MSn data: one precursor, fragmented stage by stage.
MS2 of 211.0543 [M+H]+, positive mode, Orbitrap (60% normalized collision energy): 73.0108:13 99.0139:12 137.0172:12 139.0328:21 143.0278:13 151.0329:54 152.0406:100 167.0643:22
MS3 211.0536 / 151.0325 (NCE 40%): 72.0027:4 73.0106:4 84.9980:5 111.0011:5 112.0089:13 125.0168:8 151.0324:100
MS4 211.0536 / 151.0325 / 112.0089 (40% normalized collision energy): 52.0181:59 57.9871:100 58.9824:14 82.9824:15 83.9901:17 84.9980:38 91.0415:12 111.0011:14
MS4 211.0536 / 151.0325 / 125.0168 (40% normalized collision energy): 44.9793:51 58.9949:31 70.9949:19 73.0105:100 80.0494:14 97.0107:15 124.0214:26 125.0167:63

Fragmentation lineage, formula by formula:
C9H11N2O2S+, minus C2H4O2 gives C7H7N2S+, minus C3H3 gives C4H4N2S+
C9H11N2O2S+, minus C2H4O2 gives C7H7N2S+, minus C2H2 gives C5H5N2S+
Give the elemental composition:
C9H10N2O2S
Give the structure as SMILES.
CCc1nc2sc(C)cn2c1C(=O)O
